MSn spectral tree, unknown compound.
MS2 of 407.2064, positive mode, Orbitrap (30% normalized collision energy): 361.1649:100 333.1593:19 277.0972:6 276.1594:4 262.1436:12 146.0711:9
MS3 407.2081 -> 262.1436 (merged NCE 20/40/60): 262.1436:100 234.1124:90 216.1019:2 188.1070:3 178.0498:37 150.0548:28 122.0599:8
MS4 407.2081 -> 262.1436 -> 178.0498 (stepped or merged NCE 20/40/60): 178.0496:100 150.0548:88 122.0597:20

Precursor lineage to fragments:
C23H27N4O3+ -(C8H7N3)-> C15H20NO3+ -(C6H12)-> C9H8NO3+
adduct: [M+H]+
formula: C23H26N4O3
smiles: c1ccccc1-n1cc(C2C(C(=O)OCC)=C(C)NC3=C2C(=O)CC(C)(C)C3)nn1
